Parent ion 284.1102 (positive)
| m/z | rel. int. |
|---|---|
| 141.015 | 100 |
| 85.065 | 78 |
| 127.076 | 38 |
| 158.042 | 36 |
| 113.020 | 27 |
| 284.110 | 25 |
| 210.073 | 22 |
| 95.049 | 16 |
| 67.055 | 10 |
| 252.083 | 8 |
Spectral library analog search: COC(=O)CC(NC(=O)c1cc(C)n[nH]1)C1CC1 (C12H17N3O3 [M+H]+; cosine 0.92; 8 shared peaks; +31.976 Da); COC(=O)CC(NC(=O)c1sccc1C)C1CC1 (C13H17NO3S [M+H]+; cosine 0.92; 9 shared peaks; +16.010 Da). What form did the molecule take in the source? [M+H]+. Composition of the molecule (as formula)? C14H15F2NO3. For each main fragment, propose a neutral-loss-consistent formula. 210.073 C11H10F2NO+; 158.042 C7H6F2NO+; 141.015 C7H3F2O+; 127.076 C7H11O2+; 113.020 C6H3F2+; 95.049 C6H7O+; 85.065 C5H9O+; 67.055 C5H7+. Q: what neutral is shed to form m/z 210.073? C3H6O2. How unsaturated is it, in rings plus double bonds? 7. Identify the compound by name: methyl 3-cyclopropyl-3-[(2,4-difluorophenyl)formamido]propanoate. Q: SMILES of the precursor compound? COC(=O)CC(NC(=O)c1ccc(F)cc1F)C1CC1. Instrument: Bruker timsTOF Pro 2. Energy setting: 20/40/60 eV combined. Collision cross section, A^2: 158.2.
